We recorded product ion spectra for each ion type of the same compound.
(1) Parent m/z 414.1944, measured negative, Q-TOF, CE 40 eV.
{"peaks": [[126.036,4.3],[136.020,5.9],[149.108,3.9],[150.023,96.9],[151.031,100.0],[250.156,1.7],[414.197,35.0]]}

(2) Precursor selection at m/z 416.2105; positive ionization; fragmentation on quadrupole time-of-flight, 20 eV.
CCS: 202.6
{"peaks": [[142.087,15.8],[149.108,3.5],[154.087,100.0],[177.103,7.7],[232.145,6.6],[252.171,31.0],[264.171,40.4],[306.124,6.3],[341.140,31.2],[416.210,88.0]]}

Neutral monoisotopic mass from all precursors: 415.2017 from 414.1944 as [M-H]-; 415.2032 from 416.2105 as [M+H]+.
What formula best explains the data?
C21H26FN5O3
Assigned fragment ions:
from the [M+H]+ precursor, 341.140 C18H18FN4O2+; 264.171 C14H22N3O2+; 252.171 C13H22N3O2+; 154.087 C8H12NO2+; 142.087 C7H12NO2+
Annotation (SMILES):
COCCN1C(=O)CC(CNc2nc3cc(F)ccc3o2)C1c1cnn(C(C)C)c1
